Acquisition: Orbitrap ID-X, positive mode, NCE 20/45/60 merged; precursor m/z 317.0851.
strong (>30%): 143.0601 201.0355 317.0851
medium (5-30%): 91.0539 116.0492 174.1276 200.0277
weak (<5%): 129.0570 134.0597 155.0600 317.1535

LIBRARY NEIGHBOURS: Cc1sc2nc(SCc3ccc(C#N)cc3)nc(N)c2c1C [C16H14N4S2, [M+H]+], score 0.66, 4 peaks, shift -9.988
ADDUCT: [M+H]+
FORMULA: C18H12N4S
FRAGMENTS: 201.0355 C10H7N3S+; 200.0277 C10H6N3S+; 116.0492 C8H6N+; 91.0539 C7H7+
DIAGNOSTIC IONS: 91.0539 = benzyl/tropylium
RDBE: 15
NAME: 2-[([1,2,4]triazolo[4,3-a]quinolin-1-ylsulfanyl)methyl]benzonitrile
SMILES: N#Cc1ccccc1CSc1nnc2ccc3ccccc3n12
